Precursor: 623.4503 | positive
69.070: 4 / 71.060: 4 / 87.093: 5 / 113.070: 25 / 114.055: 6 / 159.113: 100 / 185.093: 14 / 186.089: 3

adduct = [2M+H]+
formula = C16H29N3O3
fragments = 185.093 C8H13N2O3+; 159.113 C7H15N2O2+; 114.055 C5H8NO2+; 113.070 C5H9N2O+; 87.093 C4H11N2+
smiles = CCOC(=O)N1CCN(C(=O)NC2CCC(C)CC2C)CC1
name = ethyl 4-[(2,4-dimethylcyclohexyl)carbamoyl]piperazine-1-carboxylate
instrument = Bruker timsTOF Pro 2
collision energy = 60 eV
ccs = 267.7
